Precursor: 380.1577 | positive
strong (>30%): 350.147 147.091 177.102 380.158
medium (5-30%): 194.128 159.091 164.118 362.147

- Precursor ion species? [M+H]+
- Neutral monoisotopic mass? 379.1508
- Formulas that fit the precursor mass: C13H22FN5O7 (+0.3 ppm), C19H20F3N3O2 (-0.9 ppm), C17H25N5OS2 (+1.0 ppm); 47 CHNOPSFCl formulas within 5 ppm
- From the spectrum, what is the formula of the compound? C19H20F3N3O2
- Write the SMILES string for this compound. O=C(Cc1ccc(C(F)(F)F)cc1)N1CCc2[nH]cnc2C12CCOCC2
- MS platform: Orbitrap ID-X
- Energy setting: NCE 30%
